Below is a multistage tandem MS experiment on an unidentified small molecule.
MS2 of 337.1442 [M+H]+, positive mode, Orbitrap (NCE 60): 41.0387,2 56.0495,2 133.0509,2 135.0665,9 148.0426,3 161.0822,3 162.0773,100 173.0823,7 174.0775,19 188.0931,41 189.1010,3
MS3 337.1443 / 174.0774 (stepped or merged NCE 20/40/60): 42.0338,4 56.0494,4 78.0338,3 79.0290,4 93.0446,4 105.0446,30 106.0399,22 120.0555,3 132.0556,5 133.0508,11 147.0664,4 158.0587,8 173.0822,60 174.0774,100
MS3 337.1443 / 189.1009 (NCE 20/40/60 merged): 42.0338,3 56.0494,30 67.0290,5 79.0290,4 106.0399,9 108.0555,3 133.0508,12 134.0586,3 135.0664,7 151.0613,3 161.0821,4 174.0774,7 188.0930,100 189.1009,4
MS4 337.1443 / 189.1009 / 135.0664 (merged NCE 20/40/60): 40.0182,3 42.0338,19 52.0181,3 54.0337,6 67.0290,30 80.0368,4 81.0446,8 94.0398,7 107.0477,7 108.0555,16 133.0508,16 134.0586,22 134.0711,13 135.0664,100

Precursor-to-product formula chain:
C14H21N6O2S+, minus C6H13NO2S gives C8H8N5+
C14H21N6O2S+, minus C5H10NO2S gives C9H11N5+, minus C3H4N gives C6H7N4+
Deduce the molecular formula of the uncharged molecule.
C14H20N6O2S
Name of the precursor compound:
N-methyl-N-{[1-(7-methyl-7H-purin-6-yl)azetidin-3-yl]methyl}cyclopropanesulfonamide
Molecular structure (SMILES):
CN(CC1CN(c2ncnc3ncn(C)c23)C1)S(=O)(=O)C1CC1
